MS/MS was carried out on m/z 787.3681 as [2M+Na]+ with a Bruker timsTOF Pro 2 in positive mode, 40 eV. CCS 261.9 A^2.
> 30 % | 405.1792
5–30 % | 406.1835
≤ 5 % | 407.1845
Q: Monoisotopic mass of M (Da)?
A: 382.1893
Q: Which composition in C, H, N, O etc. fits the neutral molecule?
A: C22H26N2O4
